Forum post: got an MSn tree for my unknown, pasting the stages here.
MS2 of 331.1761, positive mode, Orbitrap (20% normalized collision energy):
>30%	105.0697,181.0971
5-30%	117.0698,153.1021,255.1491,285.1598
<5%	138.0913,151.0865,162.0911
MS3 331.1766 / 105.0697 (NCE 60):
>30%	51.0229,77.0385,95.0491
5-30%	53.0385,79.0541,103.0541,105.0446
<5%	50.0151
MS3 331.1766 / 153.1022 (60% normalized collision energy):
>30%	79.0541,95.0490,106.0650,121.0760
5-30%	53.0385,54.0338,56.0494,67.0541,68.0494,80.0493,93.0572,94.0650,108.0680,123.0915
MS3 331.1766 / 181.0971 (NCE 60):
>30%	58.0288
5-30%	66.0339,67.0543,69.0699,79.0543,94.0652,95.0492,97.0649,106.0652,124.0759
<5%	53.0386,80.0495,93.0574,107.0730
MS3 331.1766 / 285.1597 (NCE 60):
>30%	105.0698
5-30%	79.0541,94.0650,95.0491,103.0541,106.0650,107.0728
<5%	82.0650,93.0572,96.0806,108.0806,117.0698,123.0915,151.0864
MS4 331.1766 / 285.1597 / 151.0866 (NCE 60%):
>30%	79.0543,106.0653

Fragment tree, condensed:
C17H23N4O3+, minus C9H14N4O3 gives C8H9+
C17H23N4O3+, minus H2N2O gives C17H21N2O2+, minus C9H10O gives C8H11N2O+
{"adduct": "[M+H]+", "formula": "C17H22N4O3", "smiles": "C1COCCC1(O)c1cn(CC(=O)NC(C)c2ccccc2)nn1"}
